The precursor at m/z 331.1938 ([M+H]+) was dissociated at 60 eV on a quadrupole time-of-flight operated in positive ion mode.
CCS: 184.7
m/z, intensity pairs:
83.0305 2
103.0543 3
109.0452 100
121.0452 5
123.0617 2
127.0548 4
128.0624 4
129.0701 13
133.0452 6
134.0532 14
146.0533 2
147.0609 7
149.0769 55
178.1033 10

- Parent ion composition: C18H24FN4O+
- Write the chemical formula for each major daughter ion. 178.1033 C11H13FN+; 149.0769 C10H10F+; 134.0532 C9H7F+; 129.0701 C10H9+; 109.0452 C7H6F+
- Suggest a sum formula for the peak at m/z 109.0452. C7H6F+
- Telltale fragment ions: 109.0452 = fluorobenzyl
- Molecular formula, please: C18H23FN4O
- Ring/double-bond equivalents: 9
- What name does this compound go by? 2-[3-(3-fluorophenyl)pyrrolidin-1-yl]-N-(1,3,5-trimethyl-1H-pyrazol-4-yl)acetamide
- Enter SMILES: Cc1nn(C)c(C)c1NC(=O)CN1CCC(c2cccc(F)c2)C1
